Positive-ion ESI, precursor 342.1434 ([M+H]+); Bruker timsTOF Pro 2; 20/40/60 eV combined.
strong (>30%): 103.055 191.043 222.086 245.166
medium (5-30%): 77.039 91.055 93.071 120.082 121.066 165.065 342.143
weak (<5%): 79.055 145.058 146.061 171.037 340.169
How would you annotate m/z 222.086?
C8H11F3N3O+
Lost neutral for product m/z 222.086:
C8H8O
Formula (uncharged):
C16H18F3N3O2
rdbe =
8
Present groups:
amide; alcohol; benzene ring; pyrazole; trifluoromethyl
Please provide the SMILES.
Cc1nn(CC(F)(F)F)cc1C(=O)N(C)C(CO)c1ccccc1
